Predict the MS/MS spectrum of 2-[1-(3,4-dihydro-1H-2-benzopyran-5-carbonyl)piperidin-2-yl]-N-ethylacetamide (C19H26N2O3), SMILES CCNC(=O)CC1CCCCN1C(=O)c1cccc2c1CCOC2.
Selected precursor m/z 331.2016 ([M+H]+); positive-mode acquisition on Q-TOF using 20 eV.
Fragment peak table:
# mass/charge | abundance
161.060 | 33
244.134 | 30
286.144 | 100
331.203 | 3
